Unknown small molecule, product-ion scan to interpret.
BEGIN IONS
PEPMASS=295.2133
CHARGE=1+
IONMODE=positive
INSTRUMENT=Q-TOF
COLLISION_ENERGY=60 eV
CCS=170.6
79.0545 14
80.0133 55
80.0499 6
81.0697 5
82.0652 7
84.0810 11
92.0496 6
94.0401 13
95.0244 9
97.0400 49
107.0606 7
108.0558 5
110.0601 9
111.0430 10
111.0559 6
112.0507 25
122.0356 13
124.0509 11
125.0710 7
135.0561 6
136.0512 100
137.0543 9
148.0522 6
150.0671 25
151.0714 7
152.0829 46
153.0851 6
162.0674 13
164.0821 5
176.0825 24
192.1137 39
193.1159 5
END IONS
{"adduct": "[M+H]+", "precursor_ion": "C15H27N4O2+", "formula": "C15H26N4O2", "smiles": "CCOc1ccc(N2CC(C)N(CCOC)C(C)C2)nn1", "name": "3-ethoxy-6-[4-(2-methoxyethyl)-3,5-dimethylpiperazin-1-yl]pyridazine"}
